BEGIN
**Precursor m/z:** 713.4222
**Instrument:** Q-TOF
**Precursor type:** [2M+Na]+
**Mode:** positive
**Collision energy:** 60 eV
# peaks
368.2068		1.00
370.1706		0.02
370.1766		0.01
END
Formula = C18H27N5O2
Precursor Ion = C36H54N10NaO4+
Fragments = 368.2068 C18H27N5NaO2+
